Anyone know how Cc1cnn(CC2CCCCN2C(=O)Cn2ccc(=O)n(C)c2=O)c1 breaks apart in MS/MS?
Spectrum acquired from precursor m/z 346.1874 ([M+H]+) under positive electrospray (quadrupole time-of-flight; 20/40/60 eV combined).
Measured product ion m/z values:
82.0286 (18%), 98.0966 (9%), 126.0916 (14%), 139.0505 (11%), 160.1121 (3%), 167.0457 (5%), 179.1182 (3%), 180.1500 (6%), 207.1131 (38%), 264.1349 (100%),
346.1879 (12%)
